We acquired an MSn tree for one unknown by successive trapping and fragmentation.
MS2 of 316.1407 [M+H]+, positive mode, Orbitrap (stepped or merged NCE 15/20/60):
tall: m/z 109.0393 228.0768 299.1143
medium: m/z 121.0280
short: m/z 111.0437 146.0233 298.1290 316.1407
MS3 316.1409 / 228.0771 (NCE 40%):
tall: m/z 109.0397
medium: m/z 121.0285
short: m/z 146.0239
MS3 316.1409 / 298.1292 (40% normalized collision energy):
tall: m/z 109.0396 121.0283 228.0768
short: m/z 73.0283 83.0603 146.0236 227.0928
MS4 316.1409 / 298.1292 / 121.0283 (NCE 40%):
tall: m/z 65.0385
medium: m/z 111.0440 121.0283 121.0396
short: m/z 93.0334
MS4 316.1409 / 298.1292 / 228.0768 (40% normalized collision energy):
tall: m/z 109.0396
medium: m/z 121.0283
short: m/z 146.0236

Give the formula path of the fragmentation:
C15H18N5O3+, minus C3H8N2O gives C12H10N3O2+
C15H18N5O3+, minus H2O gives C15H16N5O2+, minus C3H6N2 gives C12H10N3O2+
FORMULA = C15H17N5O3
NAME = N-{4-[(2-carbamoylethyl)carbamoyl]phenyl}-1-methyl-1H-pyrazole-5-carboxamide
SMILES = Cn1nccc1C(=O)Nc1ccc(C(=O)NCCC(N)=O)cc1
